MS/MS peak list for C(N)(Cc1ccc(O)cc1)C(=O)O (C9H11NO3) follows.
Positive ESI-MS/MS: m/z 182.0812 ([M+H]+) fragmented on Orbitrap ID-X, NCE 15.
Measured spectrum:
• 182.0810 : 0.13
• 165.0544 : 0.79
• 147.0438 : 0.17
• 136.0754 : 1.00
• 123.0437 : 0.22
• 119.0488 : 0.10
